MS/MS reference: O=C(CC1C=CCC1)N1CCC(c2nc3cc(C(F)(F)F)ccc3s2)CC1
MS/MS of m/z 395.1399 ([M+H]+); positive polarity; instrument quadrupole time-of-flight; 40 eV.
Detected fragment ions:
67.054|8 / 81.070|6
82.065|2 / 94.065|5
95.073|11 / 244.040|5
270.057|27 / 272.055|2
285.067|9 / 287.083|100
289.081|7 / 313.063|10
Collision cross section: 193.4
